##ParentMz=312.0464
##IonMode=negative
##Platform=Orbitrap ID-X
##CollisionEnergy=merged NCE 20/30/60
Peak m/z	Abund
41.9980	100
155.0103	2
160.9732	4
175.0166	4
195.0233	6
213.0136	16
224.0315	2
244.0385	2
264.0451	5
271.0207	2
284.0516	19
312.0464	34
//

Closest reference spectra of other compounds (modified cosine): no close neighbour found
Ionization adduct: [M-H]-
Suggest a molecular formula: C12H9F6NO2
Neutral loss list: CO (carbon monoxide) to 284.0516
Structurally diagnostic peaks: 41.9980 = cyanate
Proposed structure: c1c(C2OC(=O)NC2C)cc(C(F)(F)F)cc1C(F)(F)F
